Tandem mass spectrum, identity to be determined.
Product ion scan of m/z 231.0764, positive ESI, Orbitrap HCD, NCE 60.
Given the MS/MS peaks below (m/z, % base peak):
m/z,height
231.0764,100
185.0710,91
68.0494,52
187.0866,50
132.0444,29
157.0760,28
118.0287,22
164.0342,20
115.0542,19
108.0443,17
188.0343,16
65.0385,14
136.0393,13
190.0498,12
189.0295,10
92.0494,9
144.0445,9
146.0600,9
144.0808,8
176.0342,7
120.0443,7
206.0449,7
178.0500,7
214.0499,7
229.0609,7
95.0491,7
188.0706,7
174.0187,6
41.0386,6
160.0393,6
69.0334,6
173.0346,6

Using [M+H]+, the arithmetic 231.0764 - 1.0073 gives 230.0691 Da for M.
Of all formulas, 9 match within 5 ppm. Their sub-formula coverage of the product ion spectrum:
C12H10N2O3 -0.1 ppm, 99%
C10H12F2N2S +0.9 ppm, 39%
C5H16ClN4O2P -3.5 ppm, 27%
C6H11N6O2P +4.4 ppm, 51%
m/z 174.0187 fits C12H10N2O3 (as C9H4NO3+) and rules out C6H11N6O2P.
C12H10N2O3 accounts for the largest share of fragment intensity and is selected (-0.1 ppm, RDBE 9).
Major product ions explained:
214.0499 C12H8NO3+, loss of ammonia (H3N)
189.0295 C9H5N2O3+, loss of C3H6
188.0343 C10H6NO3+, loss of C2H5N
187.0866 C11H11N2O+, loss of carbon dioxide (CO2)
185.0710 C11H9N2O+, loss of formic acid (or H2O + CO) (CH2O2)
174.0187 C9H4NO3+, loss of C3H7N
157.0760 C10H9N2+, loss of C2H2O3
Pieces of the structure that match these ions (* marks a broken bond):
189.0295 *c1nc2cc(C(=O)O)ccc2c(=O)n1*
187.0866 *c1ccc2c(=O)n3c(nc2c1)CCC3
185.0710 *c1ccc2c(=O)n3c(nc2c1)CCC3
Taken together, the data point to O=c1c2ccc(C(=O)O)cc2nc2n1CCC2 (C12H10N2O3).
